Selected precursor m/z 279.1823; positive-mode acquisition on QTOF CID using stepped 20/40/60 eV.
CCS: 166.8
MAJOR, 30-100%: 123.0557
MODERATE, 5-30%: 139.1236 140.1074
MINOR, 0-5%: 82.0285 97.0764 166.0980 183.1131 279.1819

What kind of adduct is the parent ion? [M+H]+. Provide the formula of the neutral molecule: C14H22N4O2. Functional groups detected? amide; lactam; pyrazole. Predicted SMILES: Cc1c(C(=O)NCCN2CCCCCC2=O)cnn1C.
